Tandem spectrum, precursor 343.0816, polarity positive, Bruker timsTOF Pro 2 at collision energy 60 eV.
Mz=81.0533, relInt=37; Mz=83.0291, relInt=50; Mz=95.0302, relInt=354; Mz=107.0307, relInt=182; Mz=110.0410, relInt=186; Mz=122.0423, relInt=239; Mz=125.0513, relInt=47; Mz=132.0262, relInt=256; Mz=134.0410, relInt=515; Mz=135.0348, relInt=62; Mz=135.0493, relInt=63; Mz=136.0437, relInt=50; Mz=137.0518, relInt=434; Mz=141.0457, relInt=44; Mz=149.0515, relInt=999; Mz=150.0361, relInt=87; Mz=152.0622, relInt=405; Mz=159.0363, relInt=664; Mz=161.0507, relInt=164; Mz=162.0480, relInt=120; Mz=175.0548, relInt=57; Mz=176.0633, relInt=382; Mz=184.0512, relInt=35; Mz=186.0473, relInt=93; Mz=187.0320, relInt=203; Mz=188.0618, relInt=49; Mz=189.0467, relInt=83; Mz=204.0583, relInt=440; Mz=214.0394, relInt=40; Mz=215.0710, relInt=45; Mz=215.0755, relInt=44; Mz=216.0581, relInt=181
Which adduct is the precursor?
[M+H]+
Theoretical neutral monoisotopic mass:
342.0740
What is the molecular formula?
C14H10F4N4O2
Which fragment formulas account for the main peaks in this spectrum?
215.0710 C11H8FN4+; 95.0302 C3H5F2O+
Molecular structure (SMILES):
O=c1c2cnn(-c3ccc(F)cc3)c2ncn1CC(O)C(F)(F)F
